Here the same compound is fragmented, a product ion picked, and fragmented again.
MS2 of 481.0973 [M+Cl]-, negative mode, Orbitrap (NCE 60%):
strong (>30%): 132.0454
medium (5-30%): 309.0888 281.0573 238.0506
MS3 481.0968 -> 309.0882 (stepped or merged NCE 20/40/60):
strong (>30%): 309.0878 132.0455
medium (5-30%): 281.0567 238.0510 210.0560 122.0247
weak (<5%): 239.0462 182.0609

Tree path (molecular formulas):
C25H19ClFN2O5- -(C8H6ClFO)-> C17H13N2O4-
1. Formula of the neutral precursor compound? C25H19FN2O5
2. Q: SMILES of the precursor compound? O=C(Cc1ccc(F)cc1)Nc1c(C(=O)Nc2ccc3c(c2)OCCO3)oc2ccccc12
